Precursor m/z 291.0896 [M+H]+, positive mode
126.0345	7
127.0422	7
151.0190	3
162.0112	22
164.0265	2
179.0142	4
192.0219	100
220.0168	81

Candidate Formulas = C15H15ClN2O2 (+0.4 ppm), C8H15ClN8S (-2.0 ppm), C13H20ClO3P (-5.3 ppm), C8H20ClN2O5P (+8.6 ppm); 52 CHNOPSFCl formulas within 10 ppm
Formula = C15H15ClN2O2
Fragments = 220.0168 C11H7ClNO2+, 192.0219 C10H7ClNO+, 162.0112 C9H5ClN+
Smiles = O=C(COc1ccc(Cl)c2cccnc12)N1CCCC1
Instrument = Bruker timsTOF Pro 2
Collision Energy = 20/40/60 eV combined
Ccs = 162.3
